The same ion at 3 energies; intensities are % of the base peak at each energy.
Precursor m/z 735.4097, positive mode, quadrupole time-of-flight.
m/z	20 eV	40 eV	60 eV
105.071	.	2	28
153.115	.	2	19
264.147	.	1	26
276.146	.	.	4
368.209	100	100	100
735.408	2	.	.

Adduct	[2M+H]+
Fragments	368.209 C20H26N5O2+, 264.147 C12H18N5O2+, 153.115 C7H13N4+, 105.071 C8H9+
Formula	C20H25N5O2
Smiles	Cc1ccc(CN2C(=O)CCC2C(=O)NCc2nnc3n2CCCC3)cc1
